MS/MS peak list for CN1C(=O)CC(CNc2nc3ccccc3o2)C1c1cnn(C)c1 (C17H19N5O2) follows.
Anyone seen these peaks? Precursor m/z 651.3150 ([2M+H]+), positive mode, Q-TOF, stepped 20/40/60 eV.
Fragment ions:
over 30%: 326.161 / 192.113 / 180.114
5 to 30%: 147.056 / 149.072 / 110.061 / 121.077 / 295.118
up to 5%: 161.070
CCS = 256.9
